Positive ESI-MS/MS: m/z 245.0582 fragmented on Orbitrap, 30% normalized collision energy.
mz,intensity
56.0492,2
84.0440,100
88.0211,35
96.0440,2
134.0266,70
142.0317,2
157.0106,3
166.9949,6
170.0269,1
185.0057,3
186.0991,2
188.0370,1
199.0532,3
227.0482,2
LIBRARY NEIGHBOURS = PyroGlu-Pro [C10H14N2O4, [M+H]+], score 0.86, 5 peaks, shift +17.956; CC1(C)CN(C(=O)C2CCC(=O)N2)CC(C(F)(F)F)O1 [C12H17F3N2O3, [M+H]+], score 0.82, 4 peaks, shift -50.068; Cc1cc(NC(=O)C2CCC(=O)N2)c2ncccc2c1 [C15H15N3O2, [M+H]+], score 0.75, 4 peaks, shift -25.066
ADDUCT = [M+H]+
NEUTRAL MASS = 244.0518
CANDIDATE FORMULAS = C12H8F4O (-0.8 ppm), C12H9ClN4 (-2.7 ppm), C9H12N2O4S (-3.5 ppm), C15H7F3 (+3.8 ppm), C7H6F2N6O2 (-4.5 ppm); 16 CHNOPSFCl formulas within 5 ppm
FORMULA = C9H12N2O4S
CLASS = Carboxylic acids and derivatives / Amino acids, peptides, and analogues
GROUPS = carboxylic acid; amide; lactam; thioether
NAME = Pidotimod
SMILES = O=C1CCC(C(=O)N2CSCC2C(=O)O)N1
